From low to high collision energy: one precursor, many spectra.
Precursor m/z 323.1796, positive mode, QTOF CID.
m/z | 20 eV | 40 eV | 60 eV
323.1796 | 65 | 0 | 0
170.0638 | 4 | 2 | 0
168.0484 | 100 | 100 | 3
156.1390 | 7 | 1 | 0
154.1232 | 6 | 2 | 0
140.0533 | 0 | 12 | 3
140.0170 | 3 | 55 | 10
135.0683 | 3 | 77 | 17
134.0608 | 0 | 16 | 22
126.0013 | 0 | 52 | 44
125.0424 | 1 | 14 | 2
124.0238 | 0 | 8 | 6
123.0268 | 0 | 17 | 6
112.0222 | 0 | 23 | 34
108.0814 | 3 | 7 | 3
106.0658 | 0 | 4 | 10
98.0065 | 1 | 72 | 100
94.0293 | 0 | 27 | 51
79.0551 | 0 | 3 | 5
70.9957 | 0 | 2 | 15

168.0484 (C8H10NOS+) dominates at low energy and 98.0065 (C4H4NS+) at high energy.
Precursor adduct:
[M+H]+
Can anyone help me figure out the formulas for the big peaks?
168.0484 C8H10NOS+; 140.0533 C7H10NS+; 140.0170 C6H6NOS+; 126.0013 C5H4NOS+; 123.0268 C7H7S+; 112.0222 C5H6NS+; 98.0065 C4H4NS+
What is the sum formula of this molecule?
C17H26N2O2S
Any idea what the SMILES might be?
CCOC1CC2(CCN(Cc3cnc(C4CCCO4)s3)C2)C1
Identify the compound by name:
2-ethoxy-6-{[2-(oxolan-2-yl)-1,3-thiazol-5-yl]methyl}-6-azaspiro[3.4]octane
